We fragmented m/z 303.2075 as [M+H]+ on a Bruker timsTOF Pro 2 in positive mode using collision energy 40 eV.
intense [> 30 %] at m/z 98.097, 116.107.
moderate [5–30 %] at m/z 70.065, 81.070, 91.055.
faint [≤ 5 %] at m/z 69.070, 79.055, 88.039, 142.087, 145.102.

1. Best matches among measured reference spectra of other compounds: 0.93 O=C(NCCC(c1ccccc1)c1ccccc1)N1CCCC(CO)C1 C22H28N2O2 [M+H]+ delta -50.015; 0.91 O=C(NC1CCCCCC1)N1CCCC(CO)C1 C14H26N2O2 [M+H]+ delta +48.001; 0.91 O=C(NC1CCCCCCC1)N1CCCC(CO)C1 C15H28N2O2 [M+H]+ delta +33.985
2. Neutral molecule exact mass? 302.1994
3. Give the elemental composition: C18H26N2O2
4. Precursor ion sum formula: C18H27N2O2+
5. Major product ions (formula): 116.107 C6H14NO+; 98.097 C6H12N+; 91.055 C7H7+; 81.070 C6H9+; 70.065 C4H8N+
6. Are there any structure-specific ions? 91.055 = benzyl/tropylium
7. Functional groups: alcohol; urea; benzene ring; piperidine
8. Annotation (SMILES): O=C(NC1CCC(c2ccccc2)C1)N1CCCC(CO)C1
